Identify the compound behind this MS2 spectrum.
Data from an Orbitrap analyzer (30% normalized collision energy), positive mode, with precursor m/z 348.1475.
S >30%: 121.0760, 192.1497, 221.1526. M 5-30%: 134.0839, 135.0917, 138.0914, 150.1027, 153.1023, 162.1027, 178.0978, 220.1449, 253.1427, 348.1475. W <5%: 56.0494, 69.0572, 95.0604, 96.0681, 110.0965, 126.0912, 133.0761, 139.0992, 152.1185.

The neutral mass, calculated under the [M+H]+ assumption, is 348.1475 - 1.0073 = 347.1402 Da.
Elemental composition C18H22ClN3O2 (+0.5 ppm, RDBE 9), picked from 31 formulas within 5 ppm.
Main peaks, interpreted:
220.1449 C12H18N3O+, loss of C6H5ClO
192.1497 C11H18N3+, loss of C7H5ClO2
162.1027 C9H12N3+, loss of C9H11ClO2
150.1027 C8H12N3+, loss of C10H11ClO2
121.0760 C7H9N2+, loss of C11H14ClNO2
For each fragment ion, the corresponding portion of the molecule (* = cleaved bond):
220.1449 *C(C)(C)C(=O)N1CC(Cn2cc(C)cn2)C1
150.1027 *N1CC(Cn2cc(C)cn2)C1
Final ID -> Cc1cnn(CC2CN(C(=O)C(C)(C)Oc3ccc(Cl)cc3)C2)c1 | C18H22ClN3O2
